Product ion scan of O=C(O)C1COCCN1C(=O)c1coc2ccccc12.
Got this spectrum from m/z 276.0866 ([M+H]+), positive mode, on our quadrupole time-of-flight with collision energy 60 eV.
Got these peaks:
major, >30% at m/z 89.0388 [C7H5+] / 145.0291 [C9H5O2+].
moderate, 5-30% at m/z 117.0335 [C8H5O+].
minor, <5% at m/z 63.0234.
Ion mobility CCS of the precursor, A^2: 158.3
